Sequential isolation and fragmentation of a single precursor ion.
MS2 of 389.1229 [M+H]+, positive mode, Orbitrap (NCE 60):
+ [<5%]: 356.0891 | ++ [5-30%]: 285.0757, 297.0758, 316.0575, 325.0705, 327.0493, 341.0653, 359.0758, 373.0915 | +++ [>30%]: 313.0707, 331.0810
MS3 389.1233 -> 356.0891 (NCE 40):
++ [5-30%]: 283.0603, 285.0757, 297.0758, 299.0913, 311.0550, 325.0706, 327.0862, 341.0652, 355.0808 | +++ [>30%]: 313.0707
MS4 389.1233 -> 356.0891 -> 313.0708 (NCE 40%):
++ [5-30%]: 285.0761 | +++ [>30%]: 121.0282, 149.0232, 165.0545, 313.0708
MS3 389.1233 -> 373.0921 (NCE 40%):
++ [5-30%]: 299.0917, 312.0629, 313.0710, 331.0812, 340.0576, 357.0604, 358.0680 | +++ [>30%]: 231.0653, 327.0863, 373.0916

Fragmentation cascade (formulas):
C20H21O8+ -(CH5O)-> C19H16O7+ -(C2H3O)-> C17H13O6+
C20H21O8+ -(CH4)-> C19H17O8+
{"formula": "C20H20O8", "class": "Phenylpropanoids and polyketides > Flavonoids", "smiles": "COc1ccc(-c2oc3cc(OC)c(OC)c(O)c3c(=O)c2OC)cc1OC", "name": "Artemetin"}
